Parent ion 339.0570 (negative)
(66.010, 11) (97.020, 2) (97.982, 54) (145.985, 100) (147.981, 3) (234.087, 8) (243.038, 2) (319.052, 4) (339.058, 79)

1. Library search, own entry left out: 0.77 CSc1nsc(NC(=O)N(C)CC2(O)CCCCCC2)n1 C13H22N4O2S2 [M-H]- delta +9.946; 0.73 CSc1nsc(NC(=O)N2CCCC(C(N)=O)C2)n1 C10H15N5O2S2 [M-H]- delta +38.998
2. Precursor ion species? [M-H]-
3. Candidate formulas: C11H15F3N4OS2 (+1.0 ppm), C15H14ClFN2O4 (+4.9 ppm), C11H10F2N8OS (-6.9 ppm), C8H19F2N2O6PS (-7.9 ppm), C18H13ClN2O3 (+8.3 ppm); 112 CHNOPSFCl formulas within 10 ppm
4. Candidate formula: C11H15F3N4OS2
5. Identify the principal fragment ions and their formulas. 319.052 C11H13F2N4OS2-; 145.985 C3H4N3S2-; 97.982 C2N3S-
6. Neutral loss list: FH (hydrogen fluoride) to 319.052
7. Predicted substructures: urea; thioether; trifluoromethyl
8. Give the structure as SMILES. FC(F)(F)CCN(C(=O)Nc1nc(SC)ns1)C1CCC1
9. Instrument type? Bruker timsTOF Pro 2
10. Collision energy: stepped 20/40/60 eV
11. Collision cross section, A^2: 176.3
